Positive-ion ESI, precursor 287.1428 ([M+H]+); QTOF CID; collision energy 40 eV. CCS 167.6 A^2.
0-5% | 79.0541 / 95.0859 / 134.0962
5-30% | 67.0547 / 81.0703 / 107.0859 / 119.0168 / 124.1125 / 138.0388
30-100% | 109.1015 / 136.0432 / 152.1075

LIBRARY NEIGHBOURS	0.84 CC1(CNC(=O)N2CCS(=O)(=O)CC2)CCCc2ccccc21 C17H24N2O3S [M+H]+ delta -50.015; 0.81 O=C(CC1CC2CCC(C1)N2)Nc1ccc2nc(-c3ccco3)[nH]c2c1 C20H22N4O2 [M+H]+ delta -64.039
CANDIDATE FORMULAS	C13H22N2O3S (+1.4 ppm), C12H24ClFO4 (+2.8 ppm), C12H25Cl2FN2 (-8.2 ppm); 29 CHNOPSFCl formulas within 10 ppm
FORMULA	C13H22N2O3S
FRAGMENTS	152.1075 C9H14NO+; 136.0432 C4H10NO2S+; 119.0168 C4H7O2S+; 109.1015 C8H13+; 67.0547 C5H7+
SMILES	C1=C(CCNC(=O)NC2CCS(=O)(=O)C2)CCCC1
